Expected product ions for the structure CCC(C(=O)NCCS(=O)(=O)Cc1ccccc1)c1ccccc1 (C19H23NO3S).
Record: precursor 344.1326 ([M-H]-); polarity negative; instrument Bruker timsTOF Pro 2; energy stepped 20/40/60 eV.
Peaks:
- Large (>30%): 155.017 [C7H7O2S-]
- Medium (5-30%): 344.132 [C19H22NO3S-] 169.033 [C8H9O2S-] 63.964 [O2S-]
- Small (<5%): 77.978 [CH2O2S-]
CCS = 182.0
